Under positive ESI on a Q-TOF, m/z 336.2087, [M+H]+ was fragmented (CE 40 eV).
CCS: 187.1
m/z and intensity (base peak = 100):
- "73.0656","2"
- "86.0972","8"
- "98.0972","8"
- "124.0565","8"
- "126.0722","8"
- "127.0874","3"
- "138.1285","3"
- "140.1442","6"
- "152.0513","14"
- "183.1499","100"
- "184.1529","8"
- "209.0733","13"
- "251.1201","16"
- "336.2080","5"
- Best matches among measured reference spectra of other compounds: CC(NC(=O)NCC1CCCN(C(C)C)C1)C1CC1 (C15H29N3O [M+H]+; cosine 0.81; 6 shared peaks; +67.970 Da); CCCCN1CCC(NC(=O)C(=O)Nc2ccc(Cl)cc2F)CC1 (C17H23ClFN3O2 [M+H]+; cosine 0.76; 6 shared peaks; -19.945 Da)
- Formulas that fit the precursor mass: C19H30NO2P (0.0 ppm), C18H26FN3O2 (+1.5 ppm), C8H24F3N9O2 (+2.7 ppm), C15H27F6N (-10.0 ppm); 20 CHNOPSFCl formulas within 10 ppm
- What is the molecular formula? C18H26FN3O2
- Present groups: amide, tertiary amine, benzene ring, piperidine, aryl fluoride
- Structural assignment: Cc1ccc(NC(=O)C(=O)NCC(C)CN2CCCCC2)cc1F
